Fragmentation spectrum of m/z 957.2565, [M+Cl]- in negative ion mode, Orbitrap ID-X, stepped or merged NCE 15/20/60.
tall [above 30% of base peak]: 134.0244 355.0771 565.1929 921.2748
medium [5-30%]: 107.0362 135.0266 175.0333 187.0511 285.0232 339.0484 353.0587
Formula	C46H47ClN8O9S
Groups	amide, imide, aniline nitrogen, benzene ring, thiophene, aryl chloride
Smiles	Cc1sc2c(c1C)C(c1ccc(Cl)cc1)=NC(CC(=O)Nc1ccc(OCCOCCOCCOCCNc3cccc4c3C(=O)N(C3CCC(=O)NC3=O)C4=O)cc1)c1nnc(C)n1-2
